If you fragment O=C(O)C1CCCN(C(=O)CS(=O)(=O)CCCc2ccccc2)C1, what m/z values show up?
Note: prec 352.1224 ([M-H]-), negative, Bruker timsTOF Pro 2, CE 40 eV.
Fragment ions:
93.0021 [5](C2H5O2S-) 103.9575 [11](C2O3S-) 128.0714 [56](C6H10NO2-) 223.0437 [100](C11H11O3S-)
